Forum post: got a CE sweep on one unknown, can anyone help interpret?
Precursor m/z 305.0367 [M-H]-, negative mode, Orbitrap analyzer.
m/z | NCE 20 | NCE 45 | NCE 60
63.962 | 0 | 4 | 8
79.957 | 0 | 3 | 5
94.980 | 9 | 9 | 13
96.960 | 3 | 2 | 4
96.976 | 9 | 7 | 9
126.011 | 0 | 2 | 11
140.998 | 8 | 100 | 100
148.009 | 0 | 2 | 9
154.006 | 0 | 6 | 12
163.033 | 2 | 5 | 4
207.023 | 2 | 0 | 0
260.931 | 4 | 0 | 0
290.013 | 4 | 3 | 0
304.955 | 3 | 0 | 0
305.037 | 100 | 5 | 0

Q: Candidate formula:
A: C11H15ClN2O4S
Q: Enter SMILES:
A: COc1ccc(Cl)cc1NS(=O)(=O)N1CCOCC1
